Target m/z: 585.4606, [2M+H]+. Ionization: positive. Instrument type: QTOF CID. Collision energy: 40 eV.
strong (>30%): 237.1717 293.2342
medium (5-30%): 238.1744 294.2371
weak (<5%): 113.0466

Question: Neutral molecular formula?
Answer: C16H28N4O
Question: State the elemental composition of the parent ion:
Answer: C32H57N8O2+
Question: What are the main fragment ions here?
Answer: 293.2342 C16H29N4O+, 237.1717 C12H21N4O+
Question: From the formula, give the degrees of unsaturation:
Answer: 5
Question: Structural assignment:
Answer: CC1(CNC(=O)c2ncn(C(C)(C)C)n2)CCCCCC1
